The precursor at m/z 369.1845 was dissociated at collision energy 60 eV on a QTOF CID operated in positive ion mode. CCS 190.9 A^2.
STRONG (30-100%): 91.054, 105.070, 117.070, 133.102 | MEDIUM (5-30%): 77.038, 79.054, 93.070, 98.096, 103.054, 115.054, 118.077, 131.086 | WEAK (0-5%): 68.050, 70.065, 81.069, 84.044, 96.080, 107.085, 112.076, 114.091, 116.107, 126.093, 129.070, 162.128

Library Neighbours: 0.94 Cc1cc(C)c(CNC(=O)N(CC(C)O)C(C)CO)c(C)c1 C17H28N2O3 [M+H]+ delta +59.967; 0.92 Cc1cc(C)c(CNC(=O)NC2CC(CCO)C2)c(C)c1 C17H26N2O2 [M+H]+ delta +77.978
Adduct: [M+H]+
Neutral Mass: 368.1770
Formula: C18H28N2O4S
Precursor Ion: C18H29N2O4S+
Fragments: 133.102 C10H13+, 118.077 C9H10+, 117.070 C9H9+, 115.054 C9H7+, 79.054 C6H7+
Smiles: c1c(C)c(C)c(S(=O)(=O)NCC(=O)N2CC(C)OC(C)C2)c(C)c1C
